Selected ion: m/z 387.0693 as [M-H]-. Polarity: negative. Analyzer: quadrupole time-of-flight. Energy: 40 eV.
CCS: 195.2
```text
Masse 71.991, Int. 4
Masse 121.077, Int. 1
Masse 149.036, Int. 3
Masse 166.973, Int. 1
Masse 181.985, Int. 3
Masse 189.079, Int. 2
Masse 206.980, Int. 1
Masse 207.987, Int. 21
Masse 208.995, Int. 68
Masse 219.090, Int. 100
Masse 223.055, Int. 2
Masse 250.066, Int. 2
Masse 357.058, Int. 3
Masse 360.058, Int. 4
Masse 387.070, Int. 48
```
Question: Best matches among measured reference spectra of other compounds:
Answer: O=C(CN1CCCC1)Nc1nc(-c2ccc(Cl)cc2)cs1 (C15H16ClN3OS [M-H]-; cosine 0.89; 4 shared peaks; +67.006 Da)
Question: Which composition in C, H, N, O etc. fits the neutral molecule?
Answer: C18H17ClN4O2S
Question: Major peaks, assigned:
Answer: 360.058 C17H15ClN3O2S-; 208.995 C9H6ClN2S-
Question: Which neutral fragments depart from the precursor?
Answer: CHN (hydrogen cyanide) to 360.058
Question: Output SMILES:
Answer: c1cnn(C)c1C1OCCC1C(=O)Nc1nc(-c2ccc(Cl)cc2)cs1
Question: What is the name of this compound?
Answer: (2R,3R)-N-[4-(4-chlorophenyl)-1,3-thiazol-2-yl]-2-(1-methyl-1H-pyrazol-5-yl)oxolane-3-carboxamide
